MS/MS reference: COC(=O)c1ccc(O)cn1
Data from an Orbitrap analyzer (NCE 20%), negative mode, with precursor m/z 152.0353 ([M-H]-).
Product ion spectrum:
strong (>30%): 152.0344
medium (5-30%): 93.0214
weak (<5%): 109.0162
